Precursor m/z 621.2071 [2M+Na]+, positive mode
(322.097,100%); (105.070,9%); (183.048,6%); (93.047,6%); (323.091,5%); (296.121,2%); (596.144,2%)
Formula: C16H17N3OS
Groups: amide, thioether, benzene ring
Name: 2-methyl-5-(5-methylpyrazine-2-carbonyl)-2,3,4,5-tetrahydro-1,5-benzothiazepine
Smiles: Cc1cnc(C(=O)N2CCC(C)Sc3ccccc32)cn1
Instrument: Bruker timsTOF Pro 2
Collision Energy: 60 eV
Ccs: 250.6
